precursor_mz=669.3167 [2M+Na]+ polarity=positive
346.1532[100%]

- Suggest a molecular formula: C19H21N3O2
- Identify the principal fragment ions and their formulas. 346.1532 C19H21N3NaO2+
- Which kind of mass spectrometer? Bruker timsTOF Pro 2
- Energy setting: 40 eV
- Collision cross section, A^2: 278.0
